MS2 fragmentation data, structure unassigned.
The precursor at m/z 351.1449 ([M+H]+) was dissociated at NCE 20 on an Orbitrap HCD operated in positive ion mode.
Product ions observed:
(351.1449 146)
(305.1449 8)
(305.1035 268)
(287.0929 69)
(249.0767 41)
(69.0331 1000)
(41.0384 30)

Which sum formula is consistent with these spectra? C19H18N4O3. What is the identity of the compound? JAK3-IN-6. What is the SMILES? O=C(Nc1cccc(-c2ncnc3[nH]cc(C(=O)OCC)c23)c1)C(=C)C.
